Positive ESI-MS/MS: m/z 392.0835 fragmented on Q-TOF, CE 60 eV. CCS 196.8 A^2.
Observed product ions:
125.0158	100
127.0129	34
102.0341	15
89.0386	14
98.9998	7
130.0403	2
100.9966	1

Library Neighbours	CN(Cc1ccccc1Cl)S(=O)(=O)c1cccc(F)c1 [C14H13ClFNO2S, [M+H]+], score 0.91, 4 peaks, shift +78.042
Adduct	[M+H]+
Formula	C18H18ClN3O3S
Fragments	125.0158 C7H6Cl+; 102.0341 C7H4N+; 89.0386 C7H5+
Smiles	CCN(CC(=O)NCc1ccc(Cl)cc1)S(=O)(=O)c1cccc(C#N)c1
